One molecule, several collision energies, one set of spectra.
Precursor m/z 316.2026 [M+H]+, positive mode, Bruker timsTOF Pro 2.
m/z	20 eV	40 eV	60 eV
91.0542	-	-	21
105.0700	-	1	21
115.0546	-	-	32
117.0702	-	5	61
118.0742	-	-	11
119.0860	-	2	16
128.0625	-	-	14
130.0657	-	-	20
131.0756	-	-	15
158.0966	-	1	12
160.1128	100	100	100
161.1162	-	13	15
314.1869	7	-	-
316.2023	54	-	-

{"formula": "C18H25N3O2", "smiles": "CC(C(=O)N1CCC(C(N)=O)CC1)N1CCc2ccccc2C1", "name": "1-[2-(1,2,3,4-tetrahydroisoquinolin-2-yl)propanoyl]piperidine-4-carboxamide"}
